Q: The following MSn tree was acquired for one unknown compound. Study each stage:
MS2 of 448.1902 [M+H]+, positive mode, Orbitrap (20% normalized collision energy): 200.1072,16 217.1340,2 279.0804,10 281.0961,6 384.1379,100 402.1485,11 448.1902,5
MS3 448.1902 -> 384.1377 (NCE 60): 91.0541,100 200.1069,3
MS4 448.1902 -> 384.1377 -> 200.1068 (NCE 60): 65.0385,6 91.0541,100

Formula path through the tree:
C22H30N3O5S+ -(C2H8O2)-> C20H22N3O3S+ -(C7H8N2O2S)-> C13H14NO+
Question: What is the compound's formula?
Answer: C22H29N3O5S
Question: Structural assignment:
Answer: CCOC(=O)c1c(C)[nH]c(C)c1S(=O)(=O)N1CCC(C(=O)NCc2ccccc2)CC1
Question: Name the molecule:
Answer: ETHYL 4-{[4-(BENZYLCARBAMOYL)PIPERIDIN-1-YL]SULFONYL}-2,5-DIMETHYL-1H-PYRROLE-3-CARBOXYLATE
